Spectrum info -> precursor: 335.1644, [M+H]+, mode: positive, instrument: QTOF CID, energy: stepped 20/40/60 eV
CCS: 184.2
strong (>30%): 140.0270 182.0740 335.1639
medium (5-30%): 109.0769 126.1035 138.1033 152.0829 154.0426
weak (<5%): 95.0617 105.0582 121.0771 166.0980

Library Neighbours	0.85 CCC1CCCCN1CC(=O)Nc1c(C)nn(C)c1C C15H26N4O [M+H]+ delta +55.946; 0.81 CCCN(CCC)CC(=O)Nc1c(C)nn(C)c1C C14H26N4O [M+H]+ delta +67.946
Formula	C17H23ClN4O
Smiles	c1cc(N(CCC)CC(=O)Nc2c(C)nn(C)c2C)ccc1Cl
Name	2-[(4-chlorophenyl)(propyl)amino]-N-(1,3,5-trimethyl-1H-pyrazol-4-yl)acetamide
